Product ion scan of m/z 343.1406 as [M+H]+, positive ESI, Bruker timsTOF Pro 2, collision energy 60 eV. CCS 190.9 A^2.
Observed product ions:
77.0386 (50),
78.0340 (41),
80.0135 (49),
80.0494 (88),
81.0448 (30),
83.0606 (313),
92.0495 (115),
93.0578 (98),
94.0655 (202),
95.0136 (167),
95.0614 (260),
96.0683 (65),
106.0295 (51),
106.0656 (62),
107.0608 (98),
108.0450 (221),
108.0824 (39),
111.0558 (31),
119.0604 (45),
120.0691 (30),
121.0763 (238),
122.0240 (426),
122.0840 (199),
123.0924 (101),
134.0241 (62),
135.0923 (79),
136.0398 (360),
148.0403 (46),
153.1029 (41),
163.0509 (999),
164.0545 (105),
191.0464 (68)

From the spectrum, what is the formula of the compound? C17H18N4O4. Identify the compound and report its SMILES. C1COC(c2ccnn2C)C1C(=O)Nc1ccc2oc(=O)n(C)c2c1.
